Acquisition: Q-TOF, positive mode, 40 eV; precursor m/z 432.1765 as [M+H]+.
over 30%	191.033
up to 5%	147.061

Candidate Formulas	C22H26FN3O3S (+3.1 ppm), C20H28F3N3S2 (+3.6 ppm), C13H27ClF5N5O3 (-7.0 ppm); 156 CHNOPSFCl formulas within 10 ppm
Formula	C22H26FN3O3S
Fragments	191.033 C11H8FS+
Groups	amide; tertiary amine; benzene ring; piperazine; thiophene; aryl fluoride
Smiles	O=C(CN1CCN(C(=O)C2CCCO2)CC1)NC(c1ccc(F)cc1)c1cccs1
